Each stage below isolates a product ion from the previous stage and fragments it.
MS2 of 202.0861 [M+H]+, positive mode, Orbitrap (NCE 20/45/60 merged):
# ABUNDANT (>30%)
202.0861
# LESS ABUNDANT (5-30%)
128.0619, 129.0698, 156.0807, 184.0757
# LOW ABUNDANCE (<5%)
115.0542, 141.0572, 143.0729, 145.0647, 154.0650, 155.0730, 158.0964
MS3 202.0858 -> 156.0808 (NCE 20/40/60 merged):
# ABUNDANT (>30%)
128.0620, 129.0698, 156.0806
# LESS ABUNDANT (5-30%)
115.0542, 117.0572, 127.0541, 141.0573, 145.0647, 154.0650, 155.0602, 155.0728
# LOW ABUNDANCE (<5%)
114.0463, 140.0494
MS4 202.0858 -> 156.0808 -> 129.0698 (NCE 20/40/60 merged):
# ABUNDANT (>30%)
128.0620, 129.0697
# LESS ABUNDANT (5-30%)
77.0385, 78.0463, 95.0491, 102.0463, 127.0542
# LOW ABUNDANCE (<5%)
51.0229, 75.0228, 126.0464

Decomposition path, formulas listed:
C12H12NO2+ -(CH2O2)-> C11H10N+ -(CHN)-> C10H9+
1. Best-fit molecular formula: C12H11NO2
2. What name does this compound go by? 2,4-dimethylquinoline-3-carboxylic Acid
3. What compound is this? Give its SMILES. OC(=O)c1c(C)nc2ccccc2c1C
